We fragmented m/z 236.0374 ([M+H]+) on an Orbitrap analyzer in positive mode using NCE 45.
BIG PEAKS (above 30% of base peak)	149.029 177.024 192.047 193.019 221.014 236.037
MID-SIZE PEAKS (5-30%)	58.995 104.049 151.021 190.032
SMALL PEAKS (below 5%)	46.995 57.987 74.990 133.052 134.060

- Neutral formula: C11H9NO3S
- Can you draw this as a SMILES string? COc1ccc(-c2ncc(C(=O)O)s2)cc1
